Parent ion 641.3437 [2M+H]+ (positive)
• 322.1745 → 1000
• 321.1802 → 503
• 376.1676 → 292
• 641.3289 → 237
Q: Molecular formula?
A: C16H24N4OS
Q: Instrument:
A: Bruker timsTOF Pro 2
Q: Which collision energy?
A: 20 eV
Q: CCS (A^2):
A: 243.2
